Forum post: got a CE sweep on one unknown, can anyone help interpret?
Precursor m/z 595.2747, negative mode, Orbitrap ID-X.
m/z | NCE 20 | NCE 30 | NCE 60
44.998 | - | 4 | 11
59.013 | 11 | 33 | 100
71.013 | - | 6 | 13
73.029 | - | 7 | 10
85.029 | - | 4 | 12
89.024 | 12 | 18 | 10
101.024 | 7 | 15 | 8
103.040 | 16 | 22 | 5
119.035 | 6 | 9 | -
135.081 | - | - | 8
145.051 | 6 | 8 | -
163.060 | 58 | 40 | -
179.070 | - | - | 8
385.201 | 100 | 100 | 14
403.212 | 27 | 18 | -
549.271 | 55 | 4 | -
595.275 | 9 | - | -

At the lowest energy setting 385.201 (C23H29O5-) is the base peak; at the highest, 59.013 (C2H3O2-) is.
How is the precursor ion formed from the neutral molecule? [M+HCOO]-. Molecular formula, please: C29H42O10. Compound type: Steroids and steroid derivatives. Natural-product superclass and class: Terpenoids; Steroids; Cardenolides. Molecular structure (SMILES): C1CC2(O)CC(OC3OC(C)C(O)C(O)C3O)CCC2(C=O)C2CCC3(C)C(C4=CC(=O)OC4)CCC3(O)C12. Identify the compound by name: Convallatoxin. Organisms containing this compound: Convallaria majalis, Antiaris toxicaria, among others.
